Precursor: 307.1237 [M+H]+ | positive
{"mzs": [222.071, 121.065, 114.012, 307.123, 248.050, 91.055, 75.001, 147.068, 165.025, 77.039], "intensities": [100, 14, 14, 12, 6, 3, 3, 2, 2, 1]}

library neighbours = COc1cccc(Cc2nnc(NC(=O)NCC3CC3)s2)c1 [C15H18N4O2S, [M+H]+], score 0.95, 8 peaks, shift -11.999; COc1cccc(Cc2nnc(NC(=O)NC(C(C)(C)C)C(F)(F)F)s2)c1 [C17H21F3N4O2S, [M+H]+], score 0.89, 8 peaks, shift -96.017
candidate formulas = C12H12F2N8 (+3.7 ppm), C14H24ClO3P (+4.1 ppm), C14H18N4O2S (+4.5 ppm), C13H17F3N2O3 (-8.8 ppm); 43 CHNOPSFCl formulas within 10 ppm
formula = C14H18N4O2S
smiles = COc1cccc(Cc2nnc(NC(=O)NC(C)C)s2)c1
instrument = Bruker timsTOF Pro 2
collision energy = stepped 20/40/60 eV
